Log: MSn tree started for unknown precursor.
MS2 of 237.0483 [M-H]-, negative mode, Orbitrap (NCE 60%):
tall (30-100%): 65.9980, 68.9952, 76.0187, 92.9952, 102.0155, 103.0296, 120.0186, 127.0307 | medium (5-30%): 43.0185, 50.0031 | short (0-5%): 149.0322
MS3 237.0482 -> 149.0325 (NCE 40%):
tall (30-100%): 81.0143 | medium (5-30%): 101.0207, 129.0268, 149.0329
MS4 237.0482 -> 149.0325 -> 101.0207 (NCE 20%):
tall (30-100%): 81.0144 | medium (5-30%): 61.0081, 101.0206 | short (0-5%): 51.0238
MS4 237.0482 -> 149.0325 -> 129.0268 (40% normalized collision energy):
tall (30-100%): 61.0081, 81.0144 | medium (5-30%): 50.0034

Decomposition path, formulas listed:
C8H8F3N2O3- -(C3H4O3)-> C5H4F3N2- -(FHN2)-> C5H3F2-
C8H8F3N2O3- -(C3H4O3)-> C5H4F3N2- -(FH)-> C5H3F2N2-
Question: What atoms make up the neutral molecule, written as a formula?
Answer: C8H9F3N2O3
Question: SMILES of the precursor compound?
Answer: Cc1nn(CCO)c(C(F)(F)F)c1C(=O)O
